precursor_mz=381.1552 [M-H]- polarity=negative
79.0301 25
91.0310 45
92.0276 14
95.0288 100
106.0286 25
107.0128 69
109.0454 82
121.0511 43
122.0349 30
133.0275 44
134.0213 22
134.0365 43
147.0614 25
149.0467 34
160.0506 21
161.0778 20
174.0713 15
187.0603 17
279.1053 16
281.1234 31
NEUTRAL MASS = 382.1617
FORMULA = C18H21F3N4O2
SMILES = C(=O)(Nc1cnn(C)c1C(F)F)N1CCC(CO)(Cc2ccc(F)cc2)C1
INSTRUMENT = Bruker timsTOF Pro 2
COLLISION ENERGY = 60 eV
CCS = 188.8
